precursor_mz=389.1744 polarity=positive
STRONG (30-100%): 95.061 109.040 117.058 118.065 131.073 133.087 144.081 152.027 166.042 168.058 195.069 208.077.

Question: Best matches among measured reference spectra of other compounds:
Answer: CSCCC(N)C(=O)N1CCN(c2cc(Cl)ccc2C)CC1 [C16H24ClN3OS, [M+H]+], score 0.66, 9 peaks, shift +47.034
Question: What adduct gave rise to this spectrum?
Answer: [M+H]+
Question: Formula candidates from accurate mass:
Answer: C20H25ClN4O2 (+1.3 ppm), C18H24N6O2S (-2.6 ppm), C19H29ClO6 (+4.8 ppm); 106 CHNOPSFCl formulas within 10 ppm
Question: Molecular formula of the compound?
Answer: C20H25ClN4O2
Question: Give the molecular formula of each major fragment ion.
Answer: 168.058 C9H11ClN+; 152.027 C8H7ClN+; 131.073 C9H9N+; 117.058 C8H7N+; 95.061 C5H7N2+
Question: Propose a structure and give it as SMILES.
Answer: Cc1ccc(Cl)cc1N1CCN(C(=O)C2CCOC2c2cnn(C)c2)CC1
Question: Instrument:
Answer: Bruker timsTOF Pro 2
Question: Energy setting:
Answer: 60 eV
Question: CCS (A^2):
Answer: 195.6
